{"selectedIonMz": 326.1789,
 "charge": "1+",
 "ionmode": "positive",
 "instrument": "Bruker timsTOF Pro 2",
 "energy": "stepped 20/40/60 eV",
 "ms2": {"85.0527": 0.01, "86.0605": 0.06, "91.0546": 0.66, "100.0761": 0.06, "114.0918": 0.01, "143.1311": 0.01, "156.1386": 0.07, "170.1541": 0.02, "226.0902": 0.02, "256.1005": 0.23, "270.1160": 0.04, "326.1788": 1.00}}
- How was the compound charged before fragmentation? [M+H]+
- Annotated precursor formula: C17H28NO3S+
- Assign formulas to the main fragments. 270.1160 C13H20NO3S+; 256.1005 C12H18NO3S+; 156.1386 C9H18NO+; 100.0761 C5H10NO+; 91.0546 C7H7+; 86.0605 C4H8NO+
- What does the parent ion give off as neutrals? C4H8 (butene) to 270.1160
- Identify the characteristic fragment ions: 100.0761 = methylene-morpholinium, 91.0546 = benzyl/tropylium
- Empirical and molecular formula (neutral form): C17H27NO3S
- What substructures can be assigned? tertiary amine, benzene ring, morpholine
- What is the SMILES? C(CS(=O)(=O)Cc1ccccc1)N1CCOC(C(C)(C)C)C1
- Name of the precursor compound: 2-tert-butyl-4-(2-phenylmethanesulfonylethyl)morpholine
